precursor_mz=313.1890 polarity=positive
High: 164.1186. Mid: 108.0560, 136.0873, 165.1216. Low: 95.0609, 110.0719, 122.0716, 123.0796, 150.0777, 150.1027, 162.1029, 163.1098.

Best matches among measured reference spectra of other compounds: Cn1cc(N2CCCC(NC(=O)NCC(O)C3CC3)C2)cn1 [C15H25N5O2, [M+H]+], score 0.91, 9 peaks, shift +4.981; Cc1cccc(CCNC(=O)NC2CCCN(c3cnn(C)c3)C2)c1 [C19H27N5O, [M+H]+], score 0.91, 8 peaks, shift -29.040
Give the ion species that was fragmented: [M+H]+
Molecular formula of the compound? C15H20N8
MS2 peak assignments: 164.1186 C9H14N3+, 136.0873 C7H10N3+, 108.0560 C5H6N3+
What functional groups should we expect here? piperidine, pyrazole
Resolved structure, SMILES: Cc1nnc2ccc(NC3CCCN(c4cnn(C)c4)C3)nn12
Which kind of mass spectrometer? Bruker timsTOF Pro 2
Which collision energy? 40 eV
CCS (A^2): 183.1
